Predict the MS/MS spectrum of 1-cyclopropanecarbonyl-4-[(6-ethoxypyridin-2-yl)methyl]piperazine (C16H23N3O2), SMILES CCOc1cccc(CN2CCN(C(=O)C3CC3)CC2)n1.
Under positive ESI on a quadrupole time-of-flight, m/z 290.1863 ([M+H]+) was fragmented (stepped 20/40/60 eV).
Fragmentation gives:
mz: 69.034; int: 3; label: C4H5O+ / mz: 80.050; int: 13; label: C5H6N+ / mz: 84.069; int: 3; label: C4H8N2+ / mz: 85.077; int: 3; label: C4H9N2+ / mz: 96.045; int: 3; label: C5H6NO+ / mz: 99.092; int: 4; label: C5H11N2+ / mz: 108.045; int: 6; label: C6H6NO+ / mz: 112.076; int: 8; label: C6H10NO+ / mz: 136.076; int: 13; label: C8H10NO+ / mz: 138.092; int: 7; label: C8H12NO+ / mz: 151.087; int: 8; label: C8H11N2O+ / mz: 179.119; int: 10; label: C10H15N2O+ / mz: 194.129; int: 8; label: C10H16N3O+ / mz: 222.161; int: 60; label: C12H20N3O+ / mz: 247.145; int: 7; label: C14H19N2O2+ / mz: 290.187; int: 100; label: C16H24N3O2+
Ion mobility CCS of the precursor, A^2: 173.7
